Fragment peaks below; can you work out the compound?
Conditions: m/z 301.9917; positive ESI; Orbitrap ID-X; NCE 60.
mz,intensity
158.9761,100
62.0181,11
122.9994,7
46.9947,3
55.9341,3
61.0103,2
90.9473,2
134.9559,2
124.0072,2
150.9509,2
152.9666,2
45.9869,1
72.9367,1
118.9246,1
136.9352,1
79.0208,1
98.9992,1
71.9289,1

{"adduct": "[M+H]+", "formula": "C11H9Cl2N3OS", "smiles": "Cc1n[nH]c(SCc2ccc(Cl)cc2Cl)nc1=O"}
